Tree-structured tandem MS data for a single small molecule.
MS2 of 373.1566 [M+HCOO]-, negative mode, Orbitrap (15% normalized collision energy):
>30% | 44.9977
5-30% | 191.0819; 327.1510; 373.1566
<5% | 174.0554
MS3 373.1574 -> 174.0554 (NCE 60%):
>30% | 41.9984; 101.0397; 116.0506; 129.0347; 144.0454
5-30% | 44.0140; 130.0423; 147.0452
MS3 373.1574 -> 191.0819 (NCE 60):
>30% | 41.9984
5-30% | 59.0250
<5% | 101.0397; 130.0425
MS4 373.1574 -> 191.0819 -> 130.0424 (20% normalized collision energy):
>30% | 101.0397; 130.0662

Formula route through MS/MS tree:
C20H22FN2O4- -(C10H14FNO2)-> C10H8NO2-
C20H22FN2O4- -(C10H11FO2)-> C10H11N2O2- -(CH5N2O)-> C9H6O-
Candidate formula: C19H21FN2O2
Chemical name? rac-1-[1-(2-fluorophenyl)propan-2-yl]-3-[(1R,2R)-1-hydroxy-2,3-dihydro-1H-inden-2-yl]urea
Resolved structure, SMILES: CC(Cc1ccccc1F)NC(=O)NC1Cc2ccccc2C1O
